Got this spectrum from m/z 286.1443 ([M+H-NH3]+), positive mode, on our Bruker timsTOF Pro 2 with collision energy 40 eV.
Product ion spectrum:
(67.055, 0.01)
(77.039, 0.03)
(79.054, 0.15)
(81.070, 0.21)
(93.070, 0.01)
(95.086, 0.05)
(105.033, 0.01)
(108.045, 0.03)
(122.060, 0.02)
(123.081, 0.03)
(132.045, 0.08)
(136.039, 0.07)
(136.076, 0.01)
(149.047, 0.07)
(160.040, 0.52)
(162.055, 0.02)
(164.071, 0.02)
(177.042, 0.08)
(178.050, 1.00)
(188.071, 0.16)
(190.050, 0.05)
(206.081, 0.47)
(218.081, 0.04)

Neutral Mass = 302.1630
Precursor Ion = C17H20NO3+
Fragments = 206.081 C11H12NO3+, 188.071 C11H10NO2+, 178.050 C9H8NO3+, 177.042 C9H7NO3+, 160.040 C9H6NO2+, 132.045 C8H6NO+, 81.070 C6H9+, 79.054 C6H7+
Formula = C17H22N2O3
Rdbe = 8
Smiles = c1cc(NC(=O)C2CC23CCCC3)c(C(N)=O)cc1OCC
